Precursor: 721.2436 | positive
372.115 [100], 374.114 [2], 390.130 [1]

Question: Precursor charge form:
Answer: [2M+Na]+
Question: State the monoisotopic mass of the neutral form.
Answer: 349.1260
Question: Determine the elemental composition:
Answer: C17H20FN3O2S
Question: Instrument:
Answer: Bruker timsTOF Pro 2
Question: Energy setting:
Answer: 20 eV
Question: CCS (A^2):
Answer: 261.4
